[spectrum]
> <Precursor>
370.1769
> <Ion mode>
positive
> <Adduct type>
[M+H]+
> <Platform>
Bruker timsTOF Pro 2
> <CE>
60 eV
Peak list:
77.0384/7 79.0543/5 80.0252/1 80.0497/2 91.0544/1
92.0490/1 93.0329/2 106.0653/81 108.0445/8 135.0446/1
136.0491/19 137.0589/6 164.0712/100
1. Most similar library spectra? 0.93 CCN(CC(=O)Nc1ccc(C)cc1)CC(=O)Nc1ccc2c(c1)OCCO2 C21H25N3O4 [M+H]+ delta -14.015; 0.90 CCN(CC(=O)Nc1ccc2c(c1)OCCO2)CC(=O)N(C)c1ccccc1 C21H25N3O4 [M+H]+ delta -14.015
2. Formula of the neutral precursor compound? C20H23N3O4
3. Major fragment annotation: 164.0712 C9H10NO2+; 136.0491 C6H6N3O+; 106.0653 C7H8N+
4. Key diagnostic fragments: 77.0384 = phenyl
5. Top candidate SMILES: CCN(CC(=O)Nc1ccccc1)CC(=O)Nc1ccc2c(c1)OCCO2
